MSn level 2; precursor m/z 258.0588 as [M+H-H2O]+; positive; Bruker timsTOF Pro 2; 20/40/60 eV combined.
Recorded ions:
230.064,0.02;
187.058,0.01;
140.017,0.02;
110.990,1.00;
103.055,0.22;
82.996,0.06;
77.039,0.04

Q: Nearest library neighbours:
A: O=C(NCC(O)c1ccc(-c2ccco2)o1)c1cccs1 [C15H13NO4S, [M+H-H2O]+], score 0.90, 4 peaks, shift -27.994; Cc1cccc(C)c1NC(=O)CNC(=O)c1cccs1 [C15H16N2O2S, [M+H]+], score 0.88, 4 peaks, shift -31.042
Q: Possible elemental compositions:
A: C9H16F3NOS2 (-1.6 ppm), C14H13NO3S (+1.7 ppm), C10H12F2N3O2P (-5.2 ppm), C11H11F2NO5 (+5.7 ppm), C10H13NO8 (-7.4 ppm); 33 CHNOPSFCl formulas within 10 ppm
Q: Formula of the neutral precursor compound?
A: C14H13NO3S
Q: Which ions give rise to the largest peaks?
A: 110.990 C5H3OS+, 103.055 C8H7+, 82.996 C4H3S+
Q: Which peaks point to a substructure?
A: 77.039 = phenyl
Q: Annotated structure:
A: O=C(NCC(C(=O)O)c1ccccc1)c1cccs1
